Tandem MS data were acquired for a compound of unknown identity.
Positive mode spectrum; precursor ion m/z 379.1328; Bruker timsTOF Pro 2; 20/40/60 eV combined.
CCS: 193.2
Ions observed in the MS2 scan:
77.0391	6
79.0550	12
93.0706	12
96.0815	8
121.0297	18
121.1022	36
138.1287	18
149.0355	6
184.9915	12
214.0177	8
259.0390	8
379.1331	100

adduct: [M+H]+
neutral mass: 378.1249
precursor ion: C18H23N2O5S+
fragments: 138.1287 C9H16N+; 121.1022 C9H13+; 121.0297 C7H5O2+
diagnostic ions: 77.0391 = phenyl
formula: C18H22N2O5S
groups: carboxylic acid, amide, sulfonamide, benzene ring, piperidine, pyrrolidine
smiles: O=C(O)c1ccc(S(=O)(=O)NCC(=O)N2C3CCC2CC2(CC2)C3)cc1
